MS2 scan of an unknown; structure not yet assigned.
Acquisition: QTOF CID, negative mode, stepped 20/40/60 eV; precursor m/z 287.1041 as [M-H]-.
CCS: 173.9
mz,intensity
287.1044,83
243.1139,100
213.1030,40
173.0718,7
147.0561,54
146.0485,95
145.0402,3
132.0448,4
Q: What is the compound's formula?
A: C15H16N2O4
Q: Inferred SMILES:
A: Cc1cccc2nc(N3CC4COCC4(C(=O)O)C3)oc12
